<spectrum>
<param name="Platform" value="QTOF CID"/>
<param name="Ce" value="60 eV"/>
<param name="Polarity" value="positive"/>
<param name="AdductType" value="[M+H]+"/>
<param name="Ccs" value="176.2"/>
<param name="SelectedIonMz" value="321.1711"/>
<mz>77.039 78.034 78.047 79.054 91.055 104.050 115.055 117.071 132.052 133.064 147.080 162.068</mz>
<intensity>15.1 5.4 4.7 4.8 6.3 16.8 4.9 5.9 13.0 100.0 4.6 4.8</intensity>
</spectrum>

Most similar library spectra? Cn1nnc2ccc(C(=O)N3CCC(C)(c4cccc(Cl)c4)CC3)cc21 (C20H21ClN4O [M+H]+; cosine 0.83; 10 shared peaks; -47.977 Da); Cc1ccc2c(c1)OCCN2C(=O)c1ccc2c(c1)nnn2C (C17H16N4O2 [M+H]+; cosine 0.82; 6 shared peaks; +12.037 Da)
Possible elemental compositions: C19H20N4O (+0.4 ppm), C13H25ClF4N2 (-1.3 ppm), C18H24O5 (+4.5 ppm); 29 CHNOPSFCl formulas within 10 ppm
What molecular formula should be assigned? C19H20N4O
What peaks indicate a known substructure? 91.055 = benzyl/tropylium, 77.039 = phenyl
Structure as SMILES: Cn1nnc2ccc(C(=O)N3CCCc4ccccc4CC3)cc21
